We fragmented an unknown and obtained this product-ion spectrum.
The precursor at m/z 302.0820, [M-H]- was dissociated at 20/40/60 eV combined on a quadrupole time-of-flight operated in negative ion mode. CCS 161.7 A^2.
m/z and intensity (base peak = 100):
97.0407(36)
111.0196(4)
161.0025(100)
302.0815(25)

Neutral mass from [M-H]-: 302.0820 + 1.0073 = 303.0893 Da.
55 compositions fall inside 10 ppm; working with C11H17N3O5S (+1.3 ppm; RDBE 5).
Assign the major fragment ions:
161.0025 C4H5N2O3S-, loss of C7H11NO2
97.0407 C4H5N2O-, loss of C7H11NO4S
Fragment-to-structure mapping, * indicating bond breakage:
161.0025 *S(=O)(=O)c1c(N)noc1C
97.0407 *c1c(N)noc1C
The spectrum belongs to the C11H17N3O5S compound Cc1onc(N)c1S(=O)(=O)N1C(C(=O)O)CCC1(C)C.
